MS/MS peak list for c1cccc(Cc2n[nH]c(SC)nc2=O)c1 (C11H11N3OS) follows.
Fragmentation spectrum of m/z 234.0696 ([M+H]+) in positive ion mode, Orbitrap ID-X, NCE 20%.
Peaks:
89.017 4
91.054 9 [C7H7+]
114.996 3
118.065 6
146.038 8
156.023 4 [C5H6N3OS+]
206.075 9 [C10H12N3S+]
234.070 100 [C11H12N3OS+]
